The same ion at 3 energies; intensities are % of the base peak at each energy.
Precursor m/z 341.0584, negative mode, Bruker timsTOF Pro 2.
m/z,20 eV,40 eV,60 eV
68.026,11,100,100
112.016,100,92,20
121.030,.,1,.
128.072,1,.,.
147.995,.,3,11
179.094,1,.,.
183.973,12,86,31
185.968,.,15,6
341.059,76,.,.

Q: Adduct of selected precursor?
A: [M-H]-
Q: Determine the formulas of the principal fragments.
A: 68.026 C2H2N3-
Q: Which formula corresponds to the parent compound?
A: C14H16Cl2N4O2
Q: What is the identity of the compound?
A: 1-(2,3-dichlorophenyl)-N-(2-hydroxy-3-methylbutyl)-1H-1,2,3-triazole-5-carboxamide
Q: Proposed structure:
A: CC(C)C(O)CNC(=O)c1cnnn1-c1cccc(Cl)c1Cl
